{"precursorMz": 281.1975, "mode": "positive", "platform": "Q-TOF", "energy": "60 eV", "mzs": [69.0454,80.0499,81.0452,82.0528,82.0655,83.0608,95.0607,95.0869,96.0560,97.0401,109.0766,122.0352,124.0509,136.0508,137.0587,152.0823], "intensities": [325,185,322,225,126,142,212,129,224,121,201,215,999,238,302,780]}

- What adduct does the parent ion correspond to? [M+H]+
- Formula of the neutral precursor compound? C14H24N4O2
- Which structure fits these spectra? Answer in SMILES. CCc1nn(C)cc1NC(=O)NCC1(O)CCCCC1
